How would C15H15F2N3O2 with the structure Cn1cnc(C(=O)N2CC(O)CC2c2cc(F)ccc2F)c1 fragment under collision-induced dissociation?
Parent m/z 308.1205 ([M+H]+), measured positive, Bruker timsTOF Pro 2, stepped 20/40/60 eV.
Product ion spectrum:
mz | rel_int | ion
----- | ----- | -----
109.0402 | 100 | 
168.0775 | 27 | C7H10N3O2+
290.1109 | 12 | C15H14F2N3O+
308.1215 | 11 | C15H16F2N3O2+
81.0453 | 4 | 
CCS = 164.7
